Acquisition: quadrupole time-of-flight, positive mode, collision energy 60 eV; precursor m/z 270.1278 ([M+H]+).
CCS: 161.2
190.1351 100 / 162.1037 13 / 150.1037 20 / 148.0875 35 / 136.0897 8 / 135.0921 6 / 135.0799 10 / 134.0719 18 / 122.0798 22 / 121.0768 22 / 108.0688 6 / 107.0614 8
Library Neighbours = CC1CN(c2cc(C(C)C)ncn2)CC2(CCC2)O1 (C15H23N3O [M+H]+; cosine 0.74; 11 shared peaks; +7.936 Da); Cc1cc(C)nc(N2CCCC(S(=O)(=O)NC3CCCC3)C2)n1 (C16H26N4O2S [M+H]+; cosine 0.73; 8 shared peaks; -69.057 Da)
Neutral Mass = 269.1198
Candidate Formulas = C9H20FN3O3S (-1.6 ppm), C12H19N3O2S (+2.7 ppm), C11H24ClNO2S (-4.1 ppm), C9H18ClF2N5 (-5.0 ppm), C13H20NO3P (+9.1 ppm); 19 CHNOPSFCl formulas within 10 ppm
Formula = C12H19N3O2S
Precursor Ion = C12H20N3O2S+
Smiles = c1(C(C)C)cc(N2CCCS(=O)(=O)CC2)ncn1
